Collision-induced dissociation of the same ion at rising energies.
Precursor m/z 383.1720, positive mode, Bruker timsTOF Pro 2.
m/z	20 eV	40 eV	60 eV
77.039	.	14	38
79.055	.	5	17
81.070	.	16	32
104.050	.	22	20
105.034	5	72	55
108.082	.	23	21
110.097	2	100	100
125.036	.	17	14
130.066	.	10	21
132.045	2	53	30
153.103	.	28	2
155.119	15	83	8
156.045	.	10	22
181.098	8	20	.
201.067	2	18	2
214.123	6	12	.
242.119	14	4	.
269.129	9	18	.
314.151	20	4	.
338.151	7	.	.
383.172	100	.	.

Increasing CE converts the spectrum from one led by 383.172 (C20H23N4O4+) to one led by 110.097 (C7H12N+).
- Which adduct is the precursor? [M+H]+
- Label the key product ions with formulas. 314.151 C17H20N3O3+; 269.129 C16H17N2O2+; 201.067 C11H9N2O2+; 181.098 C9H13N2O2+; 156.045 C10H6NO+; 155.119 C8H15N2O+; 153.103 C8H13N2O+; 132.045 C8H6NO+
- Write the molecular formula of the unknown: C20H22N4O4
- Candidate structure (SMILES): Cc1noc(-c2ccccc2)c1NC(=O)N1CC(=O)NC(=O)C12CCCCC2
